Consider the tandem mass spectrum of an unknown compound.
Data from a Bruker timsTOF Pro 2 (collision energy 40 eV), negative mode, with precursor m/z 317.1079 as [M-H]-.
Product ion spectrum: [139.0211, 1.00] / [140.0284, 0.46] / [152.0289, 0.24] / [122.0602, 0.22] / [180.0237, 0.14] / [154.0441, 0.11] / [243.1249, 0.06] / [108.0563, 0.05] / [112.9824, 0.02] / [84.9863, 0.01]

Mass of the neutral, [M-H]- basis: 317.1079 + 1.0073 = 318.1152 Da
Of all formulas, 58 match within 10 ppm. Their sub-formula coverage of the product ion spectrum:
C15H18N4O2S +0.4 ppm, 100%
C14H20ClFN2O3 +1.7 ppm, 100%
C13H20FN2O4P +2.2 ppm, 100%
C10H19ClN8S +3.1 ppm, 100%
Both C15H18N4O2S and C10H19ClN8S account for the product ions equally. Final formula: C15H18N4O2S (+0.4 ppm, RDBE 9).
Reading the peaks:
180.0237 C7H6N3OS-, loss of C8H11NO
154.0441 C6H8N3S-, loss of C9H9NO2
152.0289 C6H6N3S-, loss of C9H11NO2
140.0284 C5H6N3S-, loss of C10H11NO2
122.0602 C7H8NO-, loss of C8H9N3OS
108.0563 C5H6N3-, loss of C10H11NO2S
Fragmentation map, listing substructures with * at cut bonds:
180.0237 *C(=O)CSc1nnc(C2CC2)[nH]1
154.0441 *CSc1nnc(C2CC2)[nH]1
152.0289 *CSc1nnc(C2CC2)[nH]1
140.0284 *Sc1nnc(C2CC2)[nH]1
What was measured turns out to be C(Sc1nnc(C2CC2)[nH]1)C(=O)NCc1cccc(OC)c1, i.e. C15H18N4O2S.
